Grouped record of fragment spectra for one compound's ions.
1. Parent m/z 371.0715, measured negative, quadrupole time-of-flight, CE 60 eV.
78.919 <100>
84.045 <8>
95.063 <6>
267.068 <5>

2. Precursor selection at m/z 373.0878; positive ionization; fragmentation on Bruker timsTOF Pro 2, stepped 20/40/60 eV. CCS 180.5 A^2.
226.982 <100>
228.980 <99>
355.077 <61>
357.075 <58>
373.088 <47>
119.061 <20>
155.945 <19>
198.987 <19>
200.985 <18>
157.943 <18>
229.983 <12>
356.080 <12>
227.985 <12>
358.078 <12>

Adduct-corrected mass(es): 372.0788 from 371.0715 as [M-H]-, 372.0805 from 373.0878 as [M+H]+.
Question: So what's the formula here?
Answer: C14H21BrN4O3
Question: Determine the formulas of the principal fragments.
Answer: from the [M+H]+ precursor, 355.077 C14H20BrN4O2+, 226.982 C8H8BrN2O+, 198.987 C7H8BrN2+, 155.945 C5H3BrN+, 119.061 C7H7N2+
Question: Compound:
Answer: 5-bromo-2-(dimethylamino)-N-{[3-(hydroxymethyl)morpholin-3-yl]methyl}pyridine-3-carboxamide
Question: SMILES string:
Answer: CN(C)c1ncc(Br)cc1C(=O)NCC1(CO)COCCN1
